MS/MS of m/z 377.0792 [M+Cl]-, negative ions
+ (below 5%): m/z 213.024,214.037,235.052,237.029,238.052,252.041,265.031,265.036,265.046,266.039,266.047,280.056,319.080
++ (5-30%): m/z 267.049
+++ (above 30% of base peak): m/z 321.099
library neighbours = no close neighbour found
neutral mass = 342.1104
candidate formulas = C15H14F4N4O (-1.7 ppm), C14H20Cl2N6 (-8.3 ppm), C9H16F6N4O3 (-8.4 ppm), C11H23ClN4O4S (-8.9 ppm); 82 CHNOPSFCl formulas within 10 ppm
formula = C15H14F4N4O
fragments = 321.099 C15H12F3N4O-
smiles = O=C(c1cc(C(F)(F)F)ccc1F)N1CCCCC1c1nc[nH]n1
instrument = Bruker timsTOF Pro 2
collision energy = stepped 20/40/60 eV
ccs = 258.2
